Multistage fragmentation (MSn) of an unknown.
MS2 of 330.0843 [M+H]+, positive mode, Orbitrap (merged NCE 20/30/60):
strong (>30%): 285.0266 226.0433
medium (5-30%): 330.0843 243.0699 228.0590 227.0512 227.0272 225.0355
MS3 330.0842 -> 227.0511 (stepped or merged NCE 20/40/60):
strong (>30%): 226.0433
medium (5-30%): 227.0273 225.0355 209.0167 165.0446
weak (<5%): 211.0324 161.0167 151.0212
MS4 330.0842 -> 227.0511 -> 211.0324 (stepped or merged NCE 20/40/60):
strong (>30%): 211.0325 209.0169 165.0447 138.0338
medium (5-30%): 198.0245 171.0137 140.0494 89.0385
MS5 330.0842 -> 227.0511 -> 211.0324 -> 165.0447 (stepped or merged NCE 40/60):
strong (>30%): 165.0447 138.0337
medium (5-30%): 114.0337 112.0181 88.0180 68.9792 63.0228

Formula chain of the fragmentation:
C15H16N5S2+ -(C3H7N2S)-> C12H9N3S+ -(H2N)-> C12H7N2S+ -(CH2S)-> C11H5N2+
formula: C15H15N5S2
smiles: c1ccc(-c2csc3ncnc(NNC(=S)NCC)c23)cc1
